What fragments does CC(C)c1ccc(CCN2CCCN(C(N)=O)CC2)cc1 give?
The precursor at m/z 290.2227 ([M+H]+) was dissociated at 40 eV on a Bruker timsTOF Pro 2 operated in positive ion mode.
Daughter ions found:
strong (>30%): 147.1174 [C11H15+]
medium (5-30%): 91.0547 [C7H7+] 105.0703 [C8H9+] 119.0862 [C9H11+] 247.2170 [C16H27N2+]
weak (<5%): 113.1074 [C6H13N2+] 176.1430 [C12H18N+] 202.1596 [C14H20N+] 204.1747 [C14H22N+] 219.1855 [C14H23N2+]
CCS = 168.1
